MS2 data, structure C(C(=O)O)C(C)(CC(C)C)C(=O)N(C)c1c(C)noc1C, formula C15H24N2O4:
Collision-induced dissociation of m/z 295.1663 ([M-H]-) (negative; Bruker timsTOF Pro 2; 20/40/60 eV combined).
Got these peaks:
Tall (above 30% of base peak) at m/z 125.097 [C8H13O-] 169.087 [C9H13O3-] 295.167 [C15H23N2O4-].
Medium (5-30%) at m/z 125.071 [C6H9N2O-] 141.128 [C9H17O-].
Short (below 5%) at m/z 110.047 112.016 [C5H4O3-] 182.118 [C10H16NO2-].
